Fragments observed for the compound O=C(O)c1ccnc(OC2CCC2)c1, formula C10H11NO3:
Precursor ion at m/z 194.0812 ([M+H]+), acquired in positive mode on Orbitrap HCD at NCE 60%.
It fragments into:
mass_to_charge = [53.038,55.054,66.033,76.018,94.028,96.044,104.013,122.023,140.034];
h = [10,100,45,2,4,2,4,5,78];
ann = ["C4H5+","C4H7+","C4H4N+","C5H2N+","C5H4NO+","C5H6NO+","C6H2NO+","C6H4NO2+","C6H6NO3+"]
